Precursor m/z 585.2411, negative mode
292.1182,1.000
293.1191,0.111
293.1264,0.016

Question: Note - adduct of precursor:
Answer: [2M-H]-
Question: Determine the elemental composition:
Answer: C13H18F3NO3
Question: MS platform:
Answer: Bruker timsTOF Pro 2
Question: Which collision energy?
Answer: 20 eV
Question: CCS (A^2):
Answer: 226.4
